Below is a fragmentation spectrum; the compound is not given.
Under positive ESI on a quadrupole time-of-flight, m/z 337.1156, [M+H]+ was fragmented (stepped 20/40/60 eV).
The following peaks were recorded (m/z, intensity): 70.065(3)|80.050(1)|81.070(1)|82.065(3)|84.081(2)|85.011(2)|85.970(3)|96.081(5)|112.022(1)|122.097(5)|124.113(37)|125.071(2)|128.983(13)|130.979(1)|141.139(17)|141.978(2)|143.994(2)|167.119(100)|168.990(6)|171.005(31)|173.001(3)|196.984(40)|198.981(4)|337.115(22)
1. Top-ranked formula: C15H20N4OS2
2. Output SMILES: Cc1cc2sc(NC(=O)NC3CCN(C4CC4)CC3)nc2s1
